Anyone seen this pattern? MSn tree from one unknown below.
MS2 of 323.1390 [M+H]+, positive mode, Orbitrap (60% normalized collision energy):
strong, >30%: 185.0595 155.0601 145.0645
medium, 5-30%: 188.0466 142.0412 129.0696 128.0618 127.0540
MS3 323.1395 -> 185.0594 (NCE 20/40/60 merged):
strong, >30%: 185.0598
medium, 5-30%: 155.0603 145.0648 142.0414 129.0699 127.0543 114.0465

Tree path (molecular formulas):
C19H19N2O3+ -(C7H10N2O)-> C12H9O2+
1. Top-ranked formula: C19H18N2O3
2. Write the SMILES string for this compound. COc1cc2ccccc2cc1C(=O)Nc1onc2c1CCCC2
